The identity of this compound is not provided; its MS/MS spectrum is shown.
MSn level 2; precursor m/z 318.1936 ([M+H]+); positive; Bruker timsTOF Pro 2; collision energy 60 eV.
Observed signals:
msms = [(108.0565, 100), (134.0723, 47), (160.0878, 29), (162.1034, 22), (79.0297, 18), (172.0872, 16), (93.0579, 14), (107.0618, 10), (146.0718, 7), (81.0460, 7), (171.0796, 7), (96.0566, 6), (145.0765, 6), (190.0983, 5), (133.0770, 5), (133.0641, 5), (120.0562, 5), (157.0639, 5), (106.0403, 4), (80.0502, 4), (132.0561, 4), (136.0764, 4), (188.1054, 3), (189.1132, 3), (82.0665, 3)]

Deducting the [M+H]+ adduct from the precursor gives 318.1936 - 1.0073 = 317.1863 Da.
Formula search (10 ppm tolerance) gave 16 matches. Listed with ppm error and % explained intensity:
C16H23N5O2 +3.6 ppm, 100%
C11H21F2N9 -7.8 ppm, 86%
C21H23N3 -9.1 ppm, 96%
The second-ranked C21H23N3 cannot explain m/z 190.0983, whereas C16H23N5O2 assigns it as C10H12N3O+.
C16H23N5O2 (+3.6 ppm, RDBE 8) gives the best fit to the product ions.
Sub-formulas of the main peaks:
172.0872 C10H10N3+, loss of C6H14N2O2
162.1034 C9H12N3+, loss of C7H12N2O2
160.0878 C9H10N3+, loss of C7H14N2O2
146.0718 C8H8N3+, loss of C8H16N2O2
134.0723 C7H8N3+, loss of C9H16N2O2
108.0565 C5H6N3+, loss of C11H18N2O2
107.0618 C6H7N2+, loss of C10H17N3O2
93.0579 C6H7N+, loss of C10H17N4O2
79.0297 C4H3N2+, loss of C12H21N3O2
Cleavage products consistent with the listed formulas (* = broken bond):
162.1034 *C1CCN(c2cnccn2)CC1
160.0878 *C1CCN(c2cnccn2)CC1
146.0718 *CCN(CC*)c1cnccn1
79.0297 *c1cnccn1
Here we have 1-{3-[1-(pyrazin-2-yl)piperidine-4-carbonyl]imidazolidin-1-yl}propan-1-one, C16H23N5O2, whose SMILES is CCC(=O)N1CCN(C(=O)C2CCN(c3cnccn3)CC2)C1.
